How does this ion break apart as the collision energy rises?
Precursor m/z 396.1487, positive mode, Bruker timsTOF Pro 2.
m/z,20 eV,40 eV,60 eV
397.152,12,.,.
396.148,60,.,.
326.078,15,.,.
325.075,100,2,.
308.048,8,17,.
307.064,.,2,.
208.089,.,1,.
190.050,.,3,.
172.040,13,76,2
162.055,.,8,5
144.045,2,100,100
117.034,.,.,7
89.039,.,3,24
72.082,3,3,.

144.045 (C9H6NO+) becomes the base peak at high energy, while 325.075 (C18H14ClN2O2+) holds that role at low energy.
Ion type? [M+H]+
Which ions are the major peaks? 325.075 C18H14ClN2O2+; 308.048 C18H11ClNO2+; 172.040 C10H6NO2+; 144.045 C9H6NO+; 89.039 C7H5+
Identify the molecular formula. C22H22ClN3O2
Write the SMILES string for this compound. O=C(NCC(c1ccccc1Cl)N1CCCC1)c1cc2ccccc2c(=O)[nH]1
Proposed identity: N-[2-(2-chlorophenyl)-2-(pyrrolidin-1-yl)ethyl]-1-oxo-1,2-dihydroisoquinoline-3-carboxamide
